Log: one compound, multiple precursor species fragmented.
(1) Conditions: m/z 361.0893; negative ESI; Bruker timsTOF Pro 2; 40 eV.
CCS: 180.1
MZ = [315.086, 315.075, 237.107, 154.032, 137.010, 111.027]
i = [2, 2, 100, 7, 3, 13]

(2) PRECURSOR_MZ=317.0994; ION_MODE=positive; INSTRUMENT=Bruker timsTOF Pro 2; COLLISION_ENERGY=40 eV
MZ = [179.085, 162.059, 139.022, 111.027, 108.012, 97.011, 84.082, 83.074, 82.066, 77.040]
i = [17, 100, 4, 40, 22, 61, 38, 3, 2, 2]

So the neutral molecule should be 316.0911 from 361.0893 as [M+HCOO]-; 316.0921 from 317.0994 as [M+H]+.
1. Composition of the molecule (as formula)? C13H20N2O3S2
2. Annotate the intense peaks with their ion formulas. from the [M+HCOO]- precursor, 237.107 C12H17N2OS-; 154.032 C7H8NOS-; 111.027 C6H7S-
3. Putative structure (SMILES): CS(=O)(=O)N1CCCC1CNC(=O)CCc1ccsc1
